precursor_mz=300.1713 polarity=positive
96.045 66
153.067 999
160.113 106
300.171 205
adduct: [M+H]+
candidate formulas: C17H21N3O2 (+2.2 ppm), C14H25ClF3N (+4.2 ppm), C12H27FNO4P (-7.2 ppm); 22 CHNOPSFCl formulas within 10 ppm
formula: C17H21N3O2
fragments: 160.113 C11H14N+, 153.067 C7H9N2O2+
smiles: Cn1cc(CN2c3ccccc3CC2(C)C)c(=O)n(C)c1=O
instrument: Bruker timsTOF Pro 2
collision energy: 20 eV
ccs: 169.5
